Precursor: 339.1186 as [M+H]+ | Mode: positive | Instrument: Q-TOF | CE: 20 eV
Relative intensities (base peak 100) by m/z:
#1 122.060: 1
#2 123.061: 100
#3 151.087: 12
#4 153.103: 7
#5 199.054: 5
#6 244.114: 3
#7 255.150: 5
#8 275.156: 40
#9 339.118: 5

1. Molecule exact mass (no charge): 338.1100
2. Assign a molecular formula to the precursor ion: C16H20FN2O3S+
3. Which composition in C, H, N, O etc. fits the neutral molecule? C16H19FN2O3S
4. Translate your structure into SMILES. COc1cccc(CN(C)S(=O)(=O)Cc2ccc(C)cc2F)n1
